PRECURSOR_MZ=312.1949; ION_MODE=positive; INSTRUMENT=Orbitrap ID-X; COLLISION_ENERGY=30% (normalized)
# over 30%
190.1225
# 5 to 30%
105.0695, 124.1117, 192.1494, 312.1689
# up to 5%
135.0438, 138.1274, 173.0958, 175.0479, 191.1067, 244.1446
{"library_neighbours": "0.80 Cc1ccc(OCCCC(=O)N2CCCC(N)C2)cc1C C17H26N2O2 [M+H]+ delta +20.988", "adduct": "[M+H]+", "neutral_mass": "311.1885", "formula": "C20H25NO2", "smiles": "Cc1ccc(OCCCC(=O)NCCc2ccccc2)c(C)c1", "name": "4-(2,4-dimethylphenoxy)-N-(2-phenylethyl)butanamide"}
